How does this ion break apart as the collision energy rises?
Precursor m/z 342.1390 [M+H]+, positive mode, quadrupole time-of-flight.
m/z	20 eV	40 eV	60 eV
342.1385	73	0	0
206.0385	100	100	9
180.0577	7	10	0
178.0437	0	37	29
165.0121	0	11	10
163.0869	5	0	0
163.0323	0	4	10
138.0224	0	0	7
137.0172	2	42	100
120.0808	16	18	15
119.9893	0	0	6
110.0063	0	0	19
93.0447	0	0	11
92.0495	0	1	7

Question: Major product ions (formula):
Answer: 206.0385 C9H8N3OS+, 180.0577 C8H10N3S+, 178.0437 C8H8N3S+, 163.0323 C8H7N2S+, 120.0808 C8H10N+
Question: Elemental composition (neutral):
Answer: C17H19N5OS
Question: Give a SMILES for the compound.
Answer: CCC(NC(=O)c1sc2nc(C)nc(N)c2c1C)c1ccccn1
